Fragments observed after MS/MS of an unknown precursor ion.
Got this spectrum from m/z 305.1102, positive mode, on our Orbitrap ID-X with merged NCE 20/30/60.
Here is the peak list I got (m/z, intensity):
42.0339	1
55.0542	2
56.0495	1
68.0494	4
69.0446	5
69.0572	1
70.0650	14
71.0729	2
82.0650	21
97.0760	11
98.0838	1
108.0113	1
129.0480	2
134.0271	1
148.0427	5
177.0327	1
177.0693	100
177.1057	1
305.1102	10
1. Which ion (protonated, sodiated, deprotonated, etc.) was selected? [M+H]+
2. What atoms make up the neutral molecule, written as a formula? C11H20N4O2S2
3. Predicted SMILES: C(C)(C)c1nsc(CN2CCC(NS(C)(=O)=O)C2)n1
